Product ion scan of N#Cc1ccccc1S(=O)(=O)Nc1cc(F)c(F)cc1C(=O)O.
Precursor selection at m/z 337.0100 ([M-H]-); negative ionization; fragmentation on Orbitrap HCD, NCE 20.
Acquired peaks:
337.010 = 999; 293.020 = 343; 266.009 = 92; 229.058 = 367; 202.047 = 190
